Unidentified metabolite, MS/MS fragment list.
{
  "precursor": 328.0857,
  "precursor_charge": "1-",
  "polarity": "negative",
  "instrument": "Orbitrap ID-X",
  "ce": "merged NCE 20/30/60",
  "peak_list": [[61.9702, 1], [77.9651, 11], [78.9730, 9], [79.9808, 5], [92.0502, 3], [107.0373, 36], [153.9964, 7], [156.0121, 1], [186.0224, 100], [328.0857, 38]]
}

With [M-H]- as the ion type, we get M = 328.0857 + 1.0073 = 329.0930.
With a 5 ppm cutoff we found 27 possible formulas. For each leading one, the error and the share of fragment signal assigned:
C12H21F2NO3S2 -0.4 ppm, 96%
C14H19NO6S -1.0 ppm, 100%
C9H20ClN5O4S +1.6 ppm, 96%
C11H20FNO7S -4.5 ppm, 96%
Most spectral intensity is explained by C14H19NO6S; it sits at -1.0 ppm with RDBE 6.
Peak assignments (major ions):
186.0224 C7H8NO3S-, loss of C7H10O3
153.9964 C6H4NO2S-, loss of C8H14O4
107.0373 C6H5NO-, loss of C8H13O5S
78.9730 HNO2S-, loss of C14H17O4
77.9651 NO2S-, loss of C14H18O4
Give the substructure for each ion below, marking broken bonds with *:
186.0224 *NS(=O)(=O)c1ccccc1OC
153.9964 *NS(=O)(=O)c1ccccc1*
78.9730 *NS(*)(=O)=O
77.9651 *NS(*)(=O)=O
Result: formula C14H19NO6S, SMILES COc1ccccc1S(=O)(=O)NCC1(C(=O)O)CCOCC1
